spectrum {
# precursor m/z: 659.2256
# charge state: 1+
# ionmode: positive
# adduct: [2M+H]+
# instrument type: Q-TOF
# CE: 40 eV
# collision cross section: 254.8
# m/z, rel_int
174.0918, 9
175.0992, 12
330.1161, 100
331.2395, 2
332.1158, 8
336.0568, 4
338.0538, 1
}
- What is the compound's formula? C18H19NO3S
- Major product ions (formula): 330.1161 C18H20NO3S+; 175.0992 C11H13NO+; 174.0918 C11H12NO+
- Which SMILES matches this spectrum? O=S(=O)(Cc1ccc(C(=O)N2CCC2)cc1)c1ccc(C)cc1
- What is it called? 1-{4-[(4-methylbenzenesulfonyl)methyl]benzoyl}azetidine
